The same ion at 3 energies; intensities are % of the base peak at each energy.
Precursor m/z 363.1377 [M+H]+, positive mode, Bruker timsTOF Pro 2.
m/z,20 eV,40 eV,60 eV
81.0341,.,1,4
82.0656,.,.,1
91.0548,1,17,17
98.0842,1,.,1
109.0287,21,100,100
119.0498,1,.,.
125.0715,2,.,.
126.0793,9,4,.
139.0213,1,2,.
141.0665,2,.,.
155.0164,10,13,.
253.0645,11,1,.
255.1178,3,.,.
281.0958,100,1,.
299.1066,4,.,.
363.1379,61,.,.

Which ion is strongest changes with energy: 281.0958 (C13H17N2O3S+) at the low end, 109.0287 (C6H5O2+) at the high end.
What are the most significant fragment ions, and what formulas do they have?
281.0958 C13H17N2O3S+; 253.0645 C11H13N2O3S+; 155.0164 C7H7O2S+; 109.0287 C6H5O2+; 91.0548 C7H7+
Q: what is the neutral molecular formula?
C18H22N2O4S
Structural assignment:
C(=O)(c1occc1C)N1CCCN(S(=O)(=O)c2ccc(C)cc2)CC1
